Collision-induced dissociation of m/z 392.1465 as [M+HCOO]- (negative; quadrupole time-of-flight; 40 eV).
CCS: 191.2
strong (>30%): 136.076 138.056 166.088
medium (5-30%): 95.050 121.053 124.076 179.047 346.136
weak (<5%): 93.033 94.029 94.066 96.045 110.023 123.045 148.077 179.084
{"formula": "C17H21N3O5", "smiles": "Cc1ccc(C2COCCN2C(=O)NCCNC(=O)c2ccco2)o1"}
